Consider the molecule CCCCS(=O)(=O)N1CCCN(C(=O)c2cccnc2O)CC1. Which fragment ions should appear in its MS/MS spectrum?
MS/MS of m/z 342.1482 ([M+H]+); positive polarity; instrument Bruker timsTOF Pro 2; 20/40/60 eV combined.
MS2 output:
Major, above 30% of base peak: 122.025 221.132 342.149 | Moderate, 5-30%: 94.030 99.093 | Minor, below 5%: 101.108
